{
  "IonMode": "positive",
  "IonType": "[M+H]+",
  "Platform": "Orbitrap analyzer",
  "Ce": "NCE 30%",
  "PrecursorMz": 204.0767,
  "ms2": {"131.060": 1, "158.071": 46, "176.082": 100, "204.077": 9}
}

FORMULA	C10H9N3O2
NEUTRAL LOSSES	CO (carbon monoxide) to 176.082, CH2O2 (formic acid (or H2O + CO)) to 158.071
GROUPS	carboxylic acid; pyridine; pyrazole
SMILES	O=C(O)c1ccc(-c2cnn(C)c2)cn1
